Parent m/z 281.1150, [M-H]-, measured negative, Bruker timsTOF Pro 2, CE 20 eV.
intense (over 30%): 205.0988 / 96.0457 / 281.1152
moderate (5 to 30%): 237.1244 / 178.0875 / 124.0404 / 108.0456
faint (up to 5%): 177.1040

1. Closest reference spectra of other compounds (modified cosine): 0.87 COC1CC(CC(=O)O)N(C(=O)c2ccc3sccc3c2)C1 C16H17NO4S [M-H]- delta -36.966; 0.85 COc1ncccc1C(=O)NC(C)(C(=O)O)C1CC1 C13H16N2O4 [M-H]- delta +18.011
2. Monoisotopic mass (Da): 282.1216
3. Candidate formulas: C13H18N2O5 (+2.5 ppm), C11H23O6P (-3.4 ppm), C12H19N4O2P (-8.1 ppm); 24 CHNOPSFCl formulas within 10 ppm
4. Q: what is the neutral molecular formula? C13H18N2O5
5. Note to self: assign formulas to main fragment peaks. 237.1244 C12H17N2O3-; 205.0988 C11H13N2O2-; 178.0875 C10H12NO2-; 124.0404 C6H6NO2-; 96.0457 C5H6NO-
6. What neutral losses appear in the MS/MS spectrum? CO2 (carbon dioxide) to 237.1244
7. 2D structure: CCc1ncoc1C(=O)N1CCC(COC)(C(=O)O)C1
